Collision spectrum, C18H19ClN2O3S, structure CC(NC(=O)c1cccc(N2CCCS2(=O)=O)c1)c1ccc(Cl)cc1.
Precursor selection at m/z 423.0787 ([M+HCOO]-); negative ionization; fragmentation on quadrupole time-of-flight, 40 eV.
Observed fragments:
377.0720	42	C18H18ClN2O3S-
313.1111	12	C18H18ClN2O-
311.0966	3
285.0793	100	C16H14ClN2O-
270.0570	4
196.0460	3
180.0213	7	C9H7ClNO-
164.9985	3
111.0003	4	C6H4Cl-
90.9855	17	C2H3O2S-
